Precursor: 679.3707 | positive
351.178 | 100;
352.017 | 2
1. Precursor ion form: [2M+Na]+
2. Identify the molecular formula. C18H24N4O2
3. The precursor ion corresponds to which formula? C36H48N8NaO4+
4. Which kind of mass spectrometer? Bruker timsTOF Pro 2
5. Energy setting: 40 eV
6. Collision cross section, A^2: 268.8
